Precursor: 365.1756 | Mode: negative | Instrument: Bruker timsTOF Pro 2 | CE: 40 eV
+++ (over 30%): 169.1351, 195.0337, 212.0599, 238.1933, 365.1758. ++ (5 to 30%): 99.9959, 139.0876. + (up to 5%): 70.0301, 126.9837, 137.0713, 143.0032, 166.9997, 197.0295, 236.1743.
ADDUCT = [M-H]-
PRECURSOR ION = C18H26ClN4O2-
FRAGMENTS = 238.1933 C13H24N3O-, 212.0599 C9H11ClN3O-, 195.0337 C9H8ClN2O-, 169.1351 C9H17N2O-, 99.9959 C4H3ClN-
FORMULA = C18H27ClN4O2
GROUPS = amide; tertiary amine; pyrrolidine; aryl chloride
SMILES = CC(C(=O)NC1CCN(C(=O)c2cc(Cl)c[nH]2)C1)N1CCCCCC1
